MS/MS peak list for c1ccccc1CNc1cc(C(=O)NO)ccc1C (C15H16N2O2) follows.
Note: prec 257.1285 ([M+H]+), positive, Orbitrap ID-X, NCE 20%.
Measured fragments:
91.054 | 100 <C7H7+>;
134.060 | 27 <C8H8NO+>;
179.082 | 2 <C9H11N2O2+>;
257.129 | 2 <C15H17N2O2+>
